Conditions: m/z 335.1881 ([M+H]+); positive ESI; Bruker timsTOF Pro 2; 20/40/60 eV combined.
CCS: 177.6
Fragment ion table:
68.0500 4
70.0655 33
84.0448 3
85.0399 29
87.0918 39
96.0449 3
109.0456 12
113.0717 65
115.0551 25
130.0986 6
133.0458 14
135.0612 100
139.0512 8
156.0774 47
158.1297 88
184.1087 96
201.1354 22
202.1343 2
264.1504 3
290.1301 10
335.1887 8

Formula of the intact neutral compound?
C17H23FN4O2
Molecular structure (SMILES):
CCNC(=O)N1CCC(NC(=O)NC2CCc3ccc(F)cc32)C1
